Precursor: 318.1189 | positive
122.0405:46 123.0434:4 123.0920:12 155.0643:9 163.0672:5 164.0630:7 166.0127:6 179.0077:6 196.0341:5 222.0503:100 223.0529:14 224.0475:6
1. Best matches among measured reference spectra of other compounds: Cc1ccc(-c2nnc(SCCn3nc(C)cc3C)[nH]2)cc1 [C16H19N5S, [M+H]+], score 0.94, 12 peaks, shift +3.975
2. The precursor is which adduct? [M+H]+
3. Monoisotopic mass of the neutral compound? 317.1110
4. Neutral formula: C15H16FN5S
5. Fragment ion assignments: 222.0503 C10H9FN3S+, 196.0341 C8H7FN3S+, 179.0077 C8H4FN2S+, 164.0630 C8H7FN3+, 155.0643 C7H11N2S+, 123.0920 C7H11N2+
6. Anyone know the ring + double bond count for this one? 10
7. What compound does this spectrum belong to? 3-{[2-(3,5-dimethyl-1H-pyrazol-1-yl)ethyl]sulfanyl}-5-(2-fluorophenyl)-4H-1,2,4-triazole
8. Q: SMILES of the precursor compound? Cc1cc(C)n(CCSc2nnc(-c3ccccc3F)[nH]2)n1
9. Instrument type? Bruker timsTOF Pro 2
10. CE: 40 eV
11. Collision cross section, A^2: 169.1
